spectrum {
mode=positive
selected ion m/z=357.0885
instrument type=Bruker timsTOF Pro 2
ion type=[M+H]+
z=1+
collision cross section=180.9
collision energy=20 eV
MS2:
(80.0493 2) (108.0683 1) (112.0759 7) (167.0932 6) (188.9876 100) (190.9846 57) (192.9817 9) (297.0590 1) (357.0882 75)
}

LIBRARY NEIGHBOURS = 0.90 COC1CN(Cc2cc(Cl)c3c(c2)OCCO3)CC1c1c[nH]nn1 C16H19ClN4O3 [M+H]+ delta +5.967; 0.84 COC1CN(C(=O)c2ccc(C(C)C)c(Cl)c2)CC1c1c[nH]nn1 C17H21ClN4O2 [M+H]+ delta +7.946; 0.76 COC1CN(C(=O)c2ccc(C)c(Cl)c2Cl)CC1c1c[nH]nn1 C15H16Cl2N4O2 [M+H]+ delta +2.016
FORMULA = C15H18Cl2N4O2
SMILES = COc1cc(Cl)c(CN2CC(OC)C(c3c[nH]nn3)C2)cc1Cl
